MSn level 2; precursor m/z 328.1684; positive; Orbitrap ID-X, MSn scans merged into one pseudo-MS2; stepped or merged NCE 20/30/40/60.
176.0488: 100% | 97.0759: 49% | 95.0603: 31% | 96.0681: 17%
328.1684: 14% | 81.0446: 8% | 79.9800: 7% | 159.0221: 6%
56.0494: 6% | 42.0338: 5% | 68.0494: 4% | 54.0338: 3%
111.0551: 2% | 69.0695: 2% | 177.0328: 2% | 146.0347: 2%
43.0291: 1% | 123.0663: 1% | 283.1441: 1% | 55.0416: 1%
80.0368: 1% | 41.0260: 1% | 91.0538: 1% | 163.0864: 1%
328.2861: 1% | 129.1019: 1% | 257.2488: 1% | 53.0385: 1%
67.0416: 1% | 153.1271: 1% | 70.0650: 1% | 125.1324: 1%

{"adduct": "[M+H]+", "neutral_mass": "327.1617", "formula": "C15H25N3O3S", "fragments": "176.0488 C5H10N3O2S+, 159.0221 C5H7N2O2S+, 97.0759 C5H9N2+, 96.0681 C5H8N2+, 95.0603 C5H7N2+, 81.0446 C4H5N2+, 79.9800 H2NO2S+, 56.0494 C3H6N+", "groups": "amide; sulfonamide; pyrazole", "smiles": "Cc1nn(C)cc1S(=O)(=O)NC(=O)CC1CCC(C)(C)CC1"}
